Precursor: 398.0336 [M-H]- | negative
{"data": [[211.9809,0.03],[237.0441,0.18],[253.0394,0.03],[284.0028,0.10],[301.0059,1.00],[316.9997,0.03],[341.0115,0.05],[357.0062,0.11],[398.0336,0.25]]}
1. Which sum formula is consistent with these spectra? C14H14ClN5O5S
2. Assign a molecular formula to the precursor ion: C14H13ClN5O5S-
3. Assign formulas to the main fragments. 301.0059 C11H10ClN2O4S-; 237.0441 C11H10ClN2O2-
4. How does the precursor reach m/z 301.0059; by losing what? C3H3N3O
5. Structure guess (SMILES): CCOC(=O)c1c(Cl)c2ncc(S(=O)(=O)Nc3nonc3C)cc2n1C
6. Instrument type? Bruker timsTOF Pro 2
7. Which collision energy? 20 eV
8. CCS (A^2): 190.9
